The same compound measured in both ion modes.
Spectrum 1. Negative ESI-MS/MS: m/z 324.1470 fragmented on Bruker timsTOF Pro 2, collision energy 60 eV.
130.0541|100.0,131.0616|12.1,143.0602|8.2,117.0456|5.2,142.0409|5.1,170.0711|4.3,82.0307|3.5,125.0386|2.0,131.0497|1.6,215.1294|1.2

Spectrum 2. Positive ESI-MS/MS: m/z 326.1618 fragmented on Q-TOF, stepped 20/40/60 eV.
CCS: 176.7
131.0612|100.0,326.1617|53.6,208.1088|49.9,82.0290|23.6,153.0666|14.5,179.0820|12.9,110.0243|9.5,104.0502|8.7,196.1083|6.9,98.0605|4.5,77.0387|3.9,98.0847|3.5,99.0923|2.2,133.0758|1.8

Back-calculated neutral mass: 325.1543 from 324.1470 as [M-H]-; 325.1545 from 326.1618 as [M+H]+.
FORMULA	C17H19N5O2
FRAGMENTS	from the [M-H]- precursor, 143.0602 C9H7N2-; 142.0409 C8H4N3-; 131.0616 C8H7N2-; 130.0541 C8H6N2-; 117.0456 C7H5N2-
SMILES	Cc1cc(C(=O)N2CCN(Cc3nc4ccccc4[nH]3)CC2)on1
